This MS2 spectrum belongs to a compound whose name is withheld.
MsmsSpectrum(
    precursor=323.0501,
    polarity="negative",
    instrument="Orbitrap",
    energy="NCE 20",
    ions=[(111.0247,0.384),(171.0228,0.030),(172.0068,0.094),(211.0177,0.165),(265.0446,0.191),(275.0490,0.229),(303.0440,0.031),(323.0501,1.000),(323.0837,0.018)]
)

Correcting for [M-H]-, the parent compound comes out at 323.0501 + 1.0073 = 324.0574 Da.
Of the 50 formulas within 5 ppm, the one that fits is C14H13FN2O4S (-1.9 ppm, RDBE 9).
Main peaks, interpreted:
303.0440 C14H11N2O4S-, loss of hydrogen fluoride (FH)
275.0490 C13H11N2O3S-, loss of CHFO
265.0446 C12H10FN2O2S-, loss of C2H2O2
211.0177 C8H7N2O3S-, loss of C6H5FO
111.0247 C6H4FO-, loss of C8H8N2O3S
Observed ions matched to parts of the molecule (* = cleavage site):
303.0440 *c1ccccc1OCC(=O)Nc1nc(C)c(C(=O)OC)s1
275.0490 *C(=O)c1sc(NC(=O)COc2ccccc2*)nc1C
265.0446 *c1sc(NC(=O)COc2ccccc2F)nc1C
211.0177 *CC(=O)Nc1nc(C)c(C(=O)OC)s1
Name: methyl 2-{[(2-fluorophenoxy)acetyl]amino}-4-methyl-1,3-thiazole-5-carboxylate; Formula: C14H13FN2O4S; SMILES: COC(=O)c1sc(NC(=O)COc2ccccc2F)nc1C
